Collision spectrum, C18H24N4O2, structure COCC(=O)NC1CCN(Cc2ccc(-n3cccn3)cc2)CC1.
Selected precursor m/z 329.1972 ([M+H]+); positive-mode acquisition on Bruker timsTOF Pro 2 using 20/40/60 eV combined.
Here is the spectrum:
90.046 25 C7H6+
103.054 58 C8H7+
127.055 41 C10H7+
128.062 89 C10H8+
130.066 120 C9H8N+
157.077 999 C10H9N2+
329.197 154 C18H25N4O2+
Ion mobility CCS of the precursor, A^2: 184.4
